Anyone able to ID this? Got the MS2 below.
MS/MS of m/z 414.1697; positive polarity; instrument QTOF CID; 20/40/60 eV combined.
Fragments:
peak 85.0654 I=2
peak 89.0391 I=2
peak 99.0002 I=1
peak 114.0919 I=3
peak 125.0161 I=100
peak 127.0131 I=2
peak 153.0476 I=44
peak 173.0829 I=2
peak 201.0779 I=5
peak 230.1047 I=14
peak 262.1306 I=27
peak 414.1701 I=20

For [M+H]+ the neutral molecule weighs 414.1697 - 1.0073 = 413.1624.
formula_candidates=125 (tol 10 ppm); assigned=C21H24ClN5O2; error=+1.4 ppm; rdbe=12
Product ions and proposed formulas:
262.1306 C12H16N5O2+, loss of C9H9Cl
201.0779 C10H9N4O+, loss of C11H16ClNO
153.0476 C9H10Cl+, loss of C12H15N5O2
125.0161 C7H6Cl+, loss of C14H19N5O2; chlorobenzyl
The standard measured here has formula C21H24ClN5O2 and structure CCC(c1ccc(Cl)cc1)N1CCC(OC)(c2nc(-c3cnccn3)no2)CC1.
